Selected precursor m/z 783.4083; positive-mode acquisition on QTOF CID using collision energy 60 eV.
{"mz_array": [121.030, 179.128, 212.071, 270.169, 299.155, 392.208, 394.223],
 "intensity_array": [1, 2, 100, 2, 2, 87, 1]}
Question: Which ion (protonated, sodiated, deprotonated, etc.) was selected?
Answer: [2M+H]+
Question: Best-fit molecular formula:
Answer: C22H25N5O2
Question: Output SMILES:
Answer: CCc1nc(C2CCN(C(=O)c3cccc(OCc4cccnc4)c3)CC2)n[nH]1
